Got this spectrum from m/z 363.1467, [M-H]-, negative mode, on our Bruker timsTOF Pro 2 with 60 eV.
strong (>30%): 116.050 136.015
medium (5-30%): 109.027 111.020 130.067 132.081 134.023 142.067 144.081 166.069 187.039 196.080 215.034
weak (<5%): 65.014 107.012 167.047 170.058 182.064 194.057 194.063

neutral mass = 364.1535
precursor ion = C20H19N4O3-
formula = C20H20N4O3
rdbe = 13
groups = amide, methoxy, aniline nitrogen, benzene ring, furan
smiles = COc1cnc(NC(=O)c2occc2CN2c3ccccc3CC2C)cn1
